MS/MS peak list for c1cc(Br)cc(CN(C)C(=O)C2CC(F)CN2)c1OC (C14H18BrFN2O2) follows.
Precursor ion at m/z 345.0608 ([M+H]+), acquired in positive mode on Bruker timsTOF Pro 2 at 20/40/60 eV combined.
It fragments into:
strong (>30%): 198.9757 [C8H8BrO+] 168.9651 [C7H6Br+]
medium (5-30%): 345.0613 [C14H19BrFN2O2+] 230.0178 [C9H13BrNO+] 92.0625 [C7H8+] 90.0469 [C7H6+] 89.0391 [C7H5+] 88.0563 [C4H7FN+] 68.0502 [C4H6N+]
weak (<5%): 120.0576
Ion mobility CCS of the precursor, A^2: 172.9
